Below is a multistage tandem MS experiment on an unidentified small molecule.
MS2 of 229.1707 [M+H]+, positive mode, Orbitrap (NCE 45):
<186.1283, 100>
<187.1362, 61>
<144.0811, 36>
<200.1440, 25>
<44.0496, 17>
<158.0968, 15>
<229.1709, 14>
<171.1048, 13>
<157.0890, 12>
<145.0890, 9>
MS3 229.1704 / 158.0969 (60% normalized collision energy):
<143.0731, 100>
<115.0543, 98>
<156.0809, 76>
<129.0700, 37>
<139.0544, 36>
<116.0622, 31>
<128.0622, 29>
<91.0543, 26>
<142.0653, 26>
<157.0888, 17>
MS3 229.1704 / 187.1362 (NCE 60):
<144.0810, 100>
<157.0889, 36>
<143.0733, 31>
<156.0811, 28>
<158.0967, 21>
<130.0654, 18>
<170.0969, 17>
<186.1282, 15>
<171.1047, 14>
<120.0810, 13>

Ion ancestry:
C15H21N2+, minus C4H9N gives C11H12N+
C15H21N2+, minus C2H4N gives C13H17N+
1. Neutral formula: C15H20N2
2. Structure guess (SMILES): c1cc2c3c(c1)C1CCCC1CN3CCNC2
3. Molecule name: Vabicaserin
